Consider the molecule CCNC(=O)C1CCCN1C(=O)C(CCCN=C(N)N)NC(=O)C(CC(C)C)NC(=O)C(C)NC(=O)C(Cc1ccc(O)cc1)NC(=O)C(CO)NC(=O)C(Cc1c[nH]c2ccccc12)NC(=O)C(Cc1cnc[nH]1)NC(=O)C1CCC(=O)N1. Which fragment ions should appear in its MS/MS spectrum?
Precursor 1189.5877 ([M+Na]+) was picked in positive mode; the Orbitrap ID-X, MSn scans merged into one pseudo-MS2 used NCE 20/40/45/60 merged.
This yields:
strong (>30%): 70.0649 [C4H8N+] 91.0539 [C7H7+] 130.0649 [C9H8N+] 136.0755 [C8H10NO+] 143.1177 [C7H15N2O+]
medium (5-30%): 65.0383 [C5H5+] 77.0383 [C6H5+] 86.0962 [C5H12N+] 95.0489 [C6H7O+] 103.0540 107.0487 [C7H7O+] 112.0867 115.0544 [C9H7+] 115.0864 119.0489 132.0805 [C9H10N+] 157.1331 159.0914 [C10H11N2+] 223.0869 223.1078
